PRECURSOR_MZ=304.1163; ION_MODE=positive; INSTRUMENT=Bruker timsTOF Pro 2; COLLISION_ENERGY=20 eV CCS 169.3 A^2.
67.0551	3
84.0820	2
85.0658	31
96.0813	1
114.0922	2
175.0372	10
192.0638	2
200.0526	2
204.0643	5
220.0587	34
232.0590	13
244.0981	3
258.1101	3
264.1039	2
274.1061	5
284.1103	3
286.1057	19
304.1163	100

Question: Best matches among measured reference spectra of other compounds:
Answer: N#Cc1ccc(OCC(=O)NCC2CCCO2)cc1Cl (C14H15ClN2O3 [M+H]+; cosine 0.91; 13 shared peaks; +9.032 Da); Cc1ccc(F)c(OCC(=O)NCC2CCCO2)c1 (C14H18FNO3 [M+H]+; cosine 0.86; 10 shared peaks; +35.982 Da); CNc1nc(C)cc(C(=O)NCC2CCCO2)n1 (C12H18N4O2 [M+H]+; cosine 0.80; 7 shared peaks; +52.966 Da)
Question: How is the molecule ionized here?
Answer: [M+H]+
Question: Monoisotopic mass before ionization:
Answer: 303.1082
Question: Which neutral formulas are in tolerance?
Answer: C14H16F3NO3 (+2.6 ppm), C8H21N3O7S (-3.3 ppm), C7H22ClN7S2 (+7.8 ppm); 42 CHNOPSFCl formulas within 10 ppm
Question: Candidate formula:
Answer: C14H16F3NO3
Question: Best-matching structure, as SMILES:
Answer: O=C(COc1cccc(C(F)(F)F)c1)NCC1CCCO1
